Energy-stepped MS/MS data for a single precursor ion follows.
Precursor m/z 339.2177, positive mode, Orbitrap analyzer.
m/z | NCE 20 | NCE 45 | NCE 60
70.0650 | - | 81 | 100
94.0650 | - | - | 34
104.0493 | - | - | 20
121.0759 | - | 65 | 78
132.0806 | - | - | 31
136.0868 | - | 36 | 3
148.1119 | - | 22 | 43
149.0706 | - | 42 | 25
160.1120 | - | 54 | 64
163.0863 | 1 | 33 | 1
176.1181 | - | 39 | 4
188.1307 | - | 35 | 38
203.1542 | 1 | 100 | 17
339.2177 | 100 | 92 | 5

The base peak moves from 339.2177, C20H27N4O+, at the lowest energy to 70.0650, C4H8N+, at the highest.
1. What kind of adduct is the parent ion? [M+H]+
2. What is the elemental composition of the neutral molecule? C20H26N4O
3. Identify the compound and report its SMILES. Cc1cccc(N2CCN(C(=O)C3CCc4cncn4C3)CC2)c1C
4. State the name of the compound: 1-(2,3-dimethylphenyl)-4-{5H,6H,7H,8H-imidazo[1,5-a]pyridine-6-carbonyl}piperazine
